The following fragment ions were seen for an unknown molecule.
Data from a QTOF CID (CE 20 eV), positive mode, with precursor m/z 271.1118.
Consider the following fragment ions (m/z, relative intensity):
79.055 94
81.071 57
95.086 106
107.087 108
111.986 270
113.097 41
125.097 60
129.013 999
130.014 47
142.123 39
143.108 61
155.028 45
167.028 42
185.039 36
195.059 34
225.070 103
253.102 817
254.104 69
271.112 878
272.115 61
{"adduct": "[M+H]+", "formula": "C12H18N2O3S", "groups": "amide; alcohol; thiazole", "name": "N-[3-hydroxy-1-(oxan-4-yl)propyl]-1,3-thiazole-4-carboxamide", "smiles": "O=C(NC(CCO)C1CCOCC1)c1cscn1"}
